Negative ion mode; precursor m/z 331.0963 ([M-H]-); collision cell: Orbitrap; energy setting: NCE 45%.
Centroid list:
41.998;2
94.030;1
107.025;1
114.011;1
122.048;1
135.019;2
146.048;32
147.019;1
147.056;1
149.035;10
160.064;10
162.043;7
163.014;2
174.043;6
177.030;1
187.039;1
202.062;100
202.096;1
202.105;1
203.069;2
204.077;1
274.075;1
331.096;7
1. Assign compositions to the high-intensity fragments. 202.062 C10H8N3O2-
2. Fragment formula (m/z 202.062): C10H8N3O2-
3. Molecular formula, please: C16H17ClN4O2
4. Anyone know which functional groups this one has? amide, benzene ring, imidazole, aryl chloride
5. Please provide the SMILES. CN(Cc1cc(Cl)cn1C)C(=O)c1ccc2[nH]c(=O)n(C)c2c1
6. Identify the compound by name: N-[(4-chloro-1-methyl-1H-pyrrol-2-yl)methyl]-N,3-dimethyl-2-oxo-2,3-dihydro-1H-1,3-benzodiazole-5-carboxamide
